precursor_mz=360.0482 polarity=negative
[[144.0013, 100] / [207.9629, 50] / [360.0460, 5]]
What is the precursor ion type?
[M-H]-
Give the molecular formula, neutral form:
C15H17ClFNO4S
Functional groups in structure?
ester, aniline nitrogen, sulfonamide, benzene ring, aryl fluoride, aryl chloride
Structure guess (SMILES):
CCOC(=O)C1=CCCCC1S(=O)(=O)Nc1ccc(F)cc1Cl
Identify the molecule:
ethyl 6-(N-(2-chloro-4-fluorophenyl)sulfamoyl)cyclohex-1-enecarboxylate
MS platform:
Orbitrap ID-X
Collision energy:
NCE 15%
